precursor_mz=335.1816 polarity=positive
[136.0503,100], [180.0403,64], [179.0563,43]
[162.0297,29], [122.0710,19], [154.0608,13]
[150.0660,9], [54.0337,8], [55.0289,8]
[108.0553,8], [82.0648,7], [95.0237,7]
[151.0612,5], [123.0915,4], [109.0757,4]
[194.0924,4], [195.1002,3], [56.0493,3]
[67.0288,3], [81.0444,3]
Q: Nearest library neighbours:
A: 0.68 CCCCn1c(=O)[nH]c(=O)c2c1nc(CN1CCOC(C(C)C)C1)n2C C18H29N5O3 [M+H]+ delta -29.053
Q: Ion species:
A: [M+H]+
Q: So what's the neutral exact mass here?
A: 334.1753
Q: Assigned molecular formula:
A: C15H22N6O3
Q: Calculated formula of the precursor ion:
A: C15H23N6O3+
Q: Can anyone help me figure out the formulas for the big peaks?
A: 179.0563 C7H7N4O2+; 162.0297 C7H4N3O2+; 82.0648 C5H8N+; 55.0289 C2H3N2+; 54.0337 C3H4N+
Q: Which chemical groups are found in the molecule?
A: lactam, tertiary amine, piperazine, imidazole, pyrimidine
Q: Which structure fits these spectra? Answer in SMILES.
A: CCCCn1c(=O)[nH]c(=O)c2c1nc(CN1CCNC(=O)C1)n2C
Q: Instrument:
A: Orbitrap ID-X
Q: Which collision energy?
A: NCE 60%
